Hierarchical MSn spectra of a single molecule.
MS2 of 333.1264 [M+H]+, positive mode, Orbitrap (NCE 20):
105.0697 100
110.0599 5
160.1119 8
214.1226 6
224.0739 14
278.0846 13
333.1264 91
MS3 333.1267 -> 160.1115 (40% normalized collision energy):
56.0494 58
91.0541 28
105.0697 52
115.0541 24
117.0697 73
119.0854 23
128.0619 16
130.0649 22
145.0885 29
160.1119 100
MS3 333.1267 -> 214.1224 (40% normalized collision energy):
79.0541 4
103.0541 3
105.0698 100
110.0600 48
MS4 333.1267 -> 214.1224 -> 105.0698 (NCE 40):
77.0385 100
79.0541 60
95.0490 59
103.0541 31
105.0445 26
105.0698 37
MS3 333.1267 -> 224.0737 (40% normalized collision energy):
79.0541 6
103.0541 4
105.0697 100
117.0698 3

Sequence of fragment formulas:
C17H21N2O3S+ -(C6H7NO)-> C11H14NO2S+
Formula: C17H20N2O3S
Smiles: Cc1cc(OC2CN(S(=O)(=O)CCc3ccccc3)C2)ccn1
Name: 2-methyl-4-{[1-(2-phenylethanesulfonyl)azetidin-3-yl]oxy}pyridine
